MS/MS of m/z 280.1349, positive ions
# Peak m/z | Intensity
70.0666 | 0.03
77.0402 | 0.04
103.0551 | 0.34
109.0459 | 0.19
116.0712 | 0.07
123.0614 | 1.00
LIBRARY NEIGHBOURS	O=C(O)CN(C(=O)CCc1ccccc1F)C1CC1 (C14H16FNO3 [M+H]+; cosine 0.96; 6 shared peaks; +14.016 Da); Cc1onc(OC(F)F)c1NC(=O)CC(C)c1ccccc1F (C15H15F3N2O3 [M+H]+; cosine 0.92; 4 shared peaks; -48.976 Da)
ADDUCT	[M+H]+
CANDIDATE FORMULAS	C15H18FNO3 (+2.0 ppm), C15H21NO2S (-6.0 ppm), C8H15F2N7O2 (+7.5 ppm), C13H18ClN5 (+9.1 ppm); 17 CHNOPSFCl formulas within 10 ppm
FORMULA	C15H18FNO3
DIAGNOSTIC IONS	109.0459 = fluorobenzyl
SMILES	c1cccc(F)c1C(C)CC(=O)N(CC(=O)O)C1CC1
INSTRUMENT	Bruker timsTOF Pro 2
COLLISION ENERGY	40 eV
CCS	230.3
